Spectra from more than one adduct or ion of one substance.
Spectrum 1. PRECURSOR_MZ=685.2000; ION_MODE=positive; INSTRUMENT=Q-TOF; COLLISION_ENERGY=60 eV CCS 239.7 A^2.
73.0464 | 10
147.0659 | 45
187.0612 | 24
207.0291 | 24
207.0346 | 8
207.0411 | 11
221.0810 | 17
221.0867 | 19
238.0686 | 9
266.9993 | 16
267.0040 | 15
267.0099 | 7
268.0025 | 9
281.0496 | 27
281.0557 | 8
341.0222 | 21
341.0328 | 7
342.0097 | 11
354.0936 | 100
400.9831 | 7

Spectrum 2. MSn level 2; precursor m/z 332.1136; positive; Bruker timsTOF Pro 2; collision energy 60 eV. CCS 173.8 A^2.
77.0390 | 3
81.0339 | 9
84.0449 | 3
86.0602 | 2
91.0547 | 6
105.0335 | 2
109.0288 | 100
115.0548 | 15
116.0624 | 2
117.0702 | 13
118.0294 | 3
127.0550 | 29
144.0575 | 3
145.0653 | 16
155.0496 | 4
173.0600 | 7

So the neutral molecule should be 331.1054 from 685.2000 as [2M+Na]+, 331.1063 from 332.1136 as [M+H]+.
Q: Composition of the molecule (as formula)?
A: C17H17NO6
Q: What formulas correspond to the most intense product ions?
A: from the [M+H]+ precursor, 173.0600 C11H9O2+, 145.0653 C10H9O+, 127.0550 C10H7+, 109.0288 C6H5O2+, 81.0339 C5H5O+
Q: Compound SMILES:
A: O=C(O)C1CN(C(=O)c2occc2COc2ccccc2)CCO1
Q: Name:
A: 4-[3-(phenoxymethyl)furan-2-carbonyl]morpholine-2-carboxylic acid
